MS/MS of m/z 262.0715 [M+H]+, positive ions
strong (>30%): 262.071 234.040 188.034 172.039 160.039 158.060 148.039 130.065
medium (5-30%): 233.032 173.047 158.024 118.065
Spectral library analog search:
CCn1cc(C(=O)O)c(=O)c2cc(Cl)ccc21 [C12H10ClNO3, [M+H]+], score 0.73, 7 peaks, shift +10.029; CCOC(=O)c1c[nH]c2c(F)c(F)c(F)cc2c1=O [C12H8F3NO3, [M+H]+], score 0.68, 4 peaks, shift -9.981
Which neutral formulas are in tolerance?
C6H17ClN3O4P (-1.1 ppm), C8H14F3NO3S (-1.6 ppm), C13H11NO5 (+1.9 ppm), C14H7N5O (-3.2 ppm); 10 CHNOPSFCl formulas within 5 ppm
Elemental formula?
C13H11NO5
Class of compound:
Quinolines and derivatives / Quinoline carboxylic acids
Any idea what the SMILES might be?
CCn1cc(C(=O)O)c(=O)c2cc3c(cc21)OCO3
What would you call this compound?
oxolinic acid
Instrument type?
Orbitrap ID-X
CE:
NCE 60
